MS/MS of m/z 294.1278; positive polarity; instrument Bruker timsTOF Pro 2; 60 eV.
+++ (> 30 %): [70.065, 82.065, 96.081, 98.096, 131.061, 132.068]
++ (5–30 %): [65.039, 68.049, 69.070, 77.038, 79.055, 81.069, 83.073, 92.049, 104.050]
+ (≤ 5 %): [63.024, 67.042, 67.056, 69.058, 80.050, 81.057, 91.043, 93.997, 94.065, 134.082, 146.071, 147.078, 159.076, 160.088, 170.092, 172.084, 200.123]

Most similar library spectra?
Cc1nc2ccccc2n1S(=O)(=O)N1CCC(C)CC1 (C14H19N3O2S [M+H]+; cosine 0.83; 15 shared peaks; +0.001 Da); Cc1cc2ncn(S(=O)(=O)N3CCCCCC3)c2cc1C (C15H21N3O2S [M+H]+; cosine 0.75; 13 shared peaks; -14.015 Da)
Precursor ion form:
[M+H]+
Which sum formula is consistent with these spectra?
C14H19N3O2S
Interpret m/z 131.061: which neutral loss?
C6H13NO2S
Can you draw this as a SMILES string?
Cc1nc2ccccc2n1S(=O)(=O)N1CCCCCC1
